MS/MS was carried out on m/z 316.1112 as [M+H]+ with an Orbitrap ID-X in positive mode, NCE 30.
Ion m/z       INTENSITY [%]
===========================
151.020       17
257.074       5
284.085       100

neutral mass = 315.1041
formula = C16H17N3O2S
fragments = 284.085 C15H14N3OS+; 151.020 C6H5N3S+
groups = methoxy; benzene ring; thiophene; pyrimidine
smiles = COc1ccccc1C(CNc1ncnc2ccsc12)OC
name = N-[2-Methoxy-2-(2-methoxyphenyl)ethyl]thieno[3,2-d]pyrimidin-4-amine
